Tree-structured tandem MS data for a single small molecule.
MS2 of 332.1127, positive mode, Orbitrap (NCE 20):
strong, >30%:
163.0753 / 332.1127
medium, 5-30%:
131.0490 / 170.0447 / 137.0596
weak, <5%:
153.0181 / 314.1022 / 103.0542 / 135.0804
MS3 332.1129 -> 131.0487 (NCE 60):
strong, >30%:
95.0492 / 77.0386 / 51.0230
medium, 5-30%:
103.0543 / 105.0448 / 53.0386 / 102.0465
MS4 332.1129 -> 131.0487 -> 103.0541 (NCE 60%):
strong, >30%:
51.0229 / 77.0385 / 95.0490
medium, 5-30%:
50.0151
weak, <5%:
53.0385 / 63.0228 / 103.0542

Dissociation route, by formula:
C17H18NO6+ -(C8H11NO5)-> C9H7O+ -(CO)-> C8H7+
- What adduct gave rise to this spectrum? [M+H]+
- Which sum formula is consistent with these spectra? C17H17NO6
- Connectivity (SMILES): c12c(cccc1OC)CC(NC(=O)c1cc(C)c(C(=O)O)o1)CO2
